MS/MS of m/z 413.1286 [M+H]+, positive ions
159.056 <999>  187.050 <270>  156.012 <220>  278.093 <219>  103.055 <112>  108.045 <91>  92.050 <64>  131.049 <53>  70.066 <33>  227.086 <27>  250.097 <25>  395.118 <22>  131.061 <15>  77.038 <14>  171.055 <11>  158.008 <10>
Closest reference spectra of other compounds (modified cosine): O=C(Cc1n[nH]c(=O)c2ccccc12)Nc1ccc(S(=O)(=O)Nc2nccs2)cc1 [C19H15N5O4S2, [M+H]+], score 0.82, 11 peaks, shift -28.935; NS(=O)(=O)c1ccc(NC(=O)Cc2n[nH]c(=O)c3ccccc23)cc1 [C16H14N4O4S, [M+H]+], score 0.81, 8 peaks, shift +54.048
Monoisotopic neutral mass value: 412.1205
What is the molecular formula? C20H20N4O4S
Determine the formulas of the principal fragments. 278.093 C16H12N3O2+, 187.050 C10H7N2O2+, 159.056 C9H7N2O+, 156.012 C6H6NO2S+, 92.050 C6H6N+
What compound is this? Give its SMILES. O=C(Cc1n[nH]c(=O)c2ccccc12)Nc1ccc(S(=O)(=O)N2CCCC2)cc1
Which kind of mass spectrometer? Bruker timsTOF Pro 2
Collision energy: 40 eV
CCS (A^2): 202.1
